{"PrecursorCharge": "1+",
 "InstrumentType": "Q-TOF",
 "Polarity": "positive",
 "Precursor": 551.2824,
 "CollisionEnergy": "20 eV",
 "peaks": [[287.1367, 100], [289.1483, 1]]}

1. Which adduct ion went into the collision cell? [2M+Na]+
2. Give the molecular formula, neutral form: C14H20N2O3
3. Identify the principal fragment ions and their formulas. 287.1367 C14H20N2NaO3+
